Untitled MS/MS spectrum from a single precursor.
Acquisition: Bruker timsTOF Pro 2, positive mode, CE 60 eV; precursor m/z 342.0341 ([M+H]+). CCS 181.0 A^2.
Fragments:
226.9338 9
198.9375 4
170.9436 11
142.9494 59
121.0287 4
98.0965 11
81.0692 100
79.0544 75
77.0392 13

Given [M+H]+, one obtains M = 342.0341 - 1.0073 = 341.0268 Da.
Allowing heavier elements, C14H16BrNO4 fits at +1.6 ppm (RDBE 7).
Which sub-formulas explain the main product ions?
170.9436 C6H4BrO+, loss of C8H13NO3
98.0965 C6H12N+, loss of C8H5BrO4
81.0692 C6H9+, loss of C8H8BrNO4
79.0544 C6H7+, loss of C8H10BrNO4
77.0392 C6H5+, loss of C8H12BrNO4; phenyl
Fragment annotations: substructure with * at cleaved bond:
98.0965 *NCC1CCCC1*
81.0692 *CC1CCCC1*
79.0544 *CC1CCCC1*
We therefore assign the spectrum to C(=O)(NCC1CCCC1O)c1cc(Br)cc(C(=O)O)c1, a compound of formula C14H16BrNO4.
